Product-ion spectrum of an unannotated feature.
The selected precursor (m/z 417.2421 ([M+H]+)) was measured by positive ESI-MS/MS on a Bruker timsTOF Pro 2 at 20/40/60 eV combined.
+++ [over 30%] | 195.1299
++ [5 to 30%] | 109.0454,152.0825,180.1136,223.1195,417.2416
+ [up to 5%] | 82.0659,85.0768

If [M+H]+ is correct, the neutral compound is 417.2421 - 1.0073 = 416.2348 Da.
Elemental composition C21H29FN6O2 (+2.9 ppm, RDBE 10), picked from 82 formulas within 10 ppm.
Formulas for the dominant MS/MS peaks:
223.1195 C10H15N4O2+, loss of C11H15FN2
195.1299 C11H16FN2+, loss of C10H14N4O2
180.1136 C9H14N3O+, loss of C12H16FN3O
109.0454 C7H6F+, loss of C14H24N6O2; fluorobenzyl
85.0768 C4H9N2+, loss of C17H21FN4O2
Candidate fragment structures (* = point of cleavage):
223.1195 *C(=O)NCCCn1nc2n(c1=O)CCCC2
195.1299 *N1CCN(Cc2ccccc2F)CC1
180.1136 *CCCn1nc2n(c1=O)CCCC2
109.0454 *Cc1ccccc1F
Best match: O=C(NCCCn1nc2n(c1=O)CCCC2)N1CCN(Cc2ccccc2F)CC1 [C21H29FN6O2]
